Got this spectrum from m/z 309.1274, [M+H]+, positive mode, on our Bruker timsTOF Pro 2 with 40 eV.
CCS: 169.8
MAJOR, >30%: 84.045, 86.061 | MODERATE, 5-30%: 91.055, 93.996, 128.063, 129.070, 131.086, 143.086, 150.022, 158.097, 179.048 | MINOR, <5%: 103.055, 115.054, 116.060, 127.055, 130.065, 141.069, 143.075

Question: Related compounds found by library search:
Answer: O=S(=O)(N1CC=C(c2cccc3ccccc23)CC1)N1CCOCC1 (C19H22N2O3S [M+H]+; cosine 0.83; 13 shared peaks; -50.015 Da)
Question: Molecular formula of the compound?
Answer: C15H20N2O3S
Question: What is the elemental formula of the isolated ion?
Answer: C15H21N2O3S+
Question: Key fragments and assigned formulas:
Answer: 158.097 C11H12N+, 143.086 C11H11+, 128.063 C10H8+, 86.061 C4H8NO+, 84.045 C4H6NO+
Question: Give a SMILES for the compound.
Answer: O=S(=O)(N1CC=C(c2ccccc2)CC1)N1CCOCC1
Question: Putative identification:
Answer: 4-[(4-phenyl-1,2,3,6-tetrahydropyridin-1-yl)sulfonyl]morpholine
